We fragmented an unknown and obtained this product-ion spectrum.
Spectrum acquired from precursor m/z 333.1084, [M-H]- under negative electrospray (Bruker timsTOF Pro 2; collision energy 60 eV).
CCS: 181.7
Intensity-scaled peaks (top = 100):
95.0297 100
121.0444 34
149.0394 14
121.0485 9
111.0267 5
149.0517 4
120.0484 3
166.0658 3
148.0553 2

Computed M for [M-H]-: 333.1084 + 1.0073 = 334.1157
Accurate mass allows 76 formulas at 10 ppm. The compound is C17H19FN2O2S (+1.6 ppm, 9 rings plus double bonds).
Interpreting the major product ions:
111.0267 C6H7S-, loss of C11H11FN2O2
95.0297 C6H4F-, loss of C11H14N2O2S
Substructures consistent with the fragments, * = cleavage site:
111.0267 *c1cc(C)sc1C
95.0297 *c1ccc(F)cc1
Compound: 3-[(2,5-dimethylthiophen-3-yl)formamido]-2-[(4-fluorophenyl)methyl]propanamide. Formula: C17H19FN2O2S. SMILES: c1cc(CC(CNC(=O)c2cc(C)sc2C)C(N)=O)ccc1F.
